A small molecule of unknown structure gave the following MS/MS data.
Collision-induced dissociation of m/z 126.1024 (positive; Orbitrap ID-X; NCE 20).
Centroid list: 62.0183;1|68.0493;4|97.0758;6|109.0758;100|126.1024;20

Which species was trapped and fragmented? [M+H]+. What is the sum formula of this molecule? C6H11N3. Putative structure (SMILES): Cn1cnc(CCN)c1. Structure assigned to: 1-Methylhistamine. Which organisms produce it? Homo sapiens.
